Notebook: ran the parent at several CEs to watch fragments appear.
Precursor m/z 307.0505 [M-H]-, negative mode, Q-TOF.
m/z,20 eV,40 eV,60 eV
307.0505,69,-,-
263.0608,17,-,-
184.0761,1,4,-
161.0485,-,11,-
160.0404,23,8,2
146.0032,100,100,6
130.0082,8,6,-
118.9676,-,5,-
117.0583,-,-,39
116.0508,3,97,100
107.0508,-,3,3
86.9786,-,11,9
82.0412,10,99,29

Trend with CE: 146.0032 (C3H4N3O2S-) dominant early, 116.0508 (C8H6N-) dominant late.
FRAGMENTS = 263.0608 C11H11N4O2S-, 160.0404 C9H6NO2-, 146.0032 C3H4N3O2S-, 117.0583 C8H7N-, 116.0508 C8H6N-, 86.9786 C2HNOS-, 82.0412 C3H4N3-
FORMULA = C12H12N4O4S
SMILES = Cn1nncc1S(=O)(=O)N1CCc2cc(C(=O)O)ccc21
